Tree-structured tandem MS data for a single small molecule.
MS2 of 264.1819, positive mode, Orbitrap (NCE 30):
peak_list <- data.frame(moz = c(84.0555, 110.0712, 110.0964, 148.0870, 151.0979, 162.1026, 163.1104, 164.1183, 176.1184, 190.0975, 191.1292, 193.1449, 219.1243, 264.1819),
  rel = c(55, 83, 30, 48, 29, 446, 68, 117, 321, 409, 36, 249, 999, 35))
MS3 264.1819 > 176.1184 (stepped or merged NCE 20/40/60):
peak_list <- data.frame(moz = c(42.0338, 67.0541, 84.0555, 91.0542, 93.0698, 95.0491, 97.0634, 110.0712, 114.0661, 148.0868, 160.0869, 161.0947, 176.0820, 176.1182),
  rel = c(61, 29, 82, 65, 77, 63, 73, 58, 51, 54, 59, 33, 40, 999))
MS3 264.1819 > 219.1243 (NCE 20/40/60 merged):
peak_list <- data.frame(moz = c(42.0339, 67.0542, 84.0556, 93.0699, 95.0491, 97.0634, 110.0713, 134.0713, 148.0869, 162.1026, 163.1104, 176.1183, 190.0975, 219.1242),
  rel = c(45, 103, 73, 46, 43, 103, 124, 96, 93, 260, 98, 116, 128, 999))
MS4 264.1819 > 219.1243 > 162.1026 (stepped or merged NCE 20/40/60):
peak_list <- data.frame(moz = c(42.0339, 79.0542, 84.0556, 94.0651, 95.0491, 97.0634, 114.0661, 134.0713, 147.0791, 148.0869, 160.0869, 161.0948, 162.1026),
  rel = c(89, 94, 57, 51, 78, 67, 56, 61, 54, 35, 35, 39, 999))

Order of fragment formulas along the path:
C13H22N5O+ -(C3H8N2O)-> C10H14N3+
C13H22N5O+ -(C2H7N)-> C11H15N4O+ -(C2H3NO)-> C9H12N3+
{"adduct": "[M+H]+", "formula": "C13H21N5O", "smiles": "[nH]1nc(C2CN(C(=O)NCC)CC2C2CC2)nc1C"}
